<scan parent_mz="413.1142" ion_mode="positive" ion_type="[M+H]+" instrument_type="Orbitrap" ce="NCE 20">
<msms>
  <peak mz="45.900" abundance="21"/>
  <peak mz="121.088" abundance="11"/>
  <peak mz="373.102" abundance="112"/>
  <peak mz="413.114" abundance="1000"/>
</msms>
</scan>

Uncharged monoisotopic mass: 412.1068. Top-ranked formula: C19H19F3N2O3S. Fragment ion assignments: 373.102 C19H18FN2O3S+. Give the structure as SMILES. c1cc(C(F)(F)F)cc(S(=O)(=O)NCC2CC(=O)N(c3ccc(C)cc3)C2)c1.
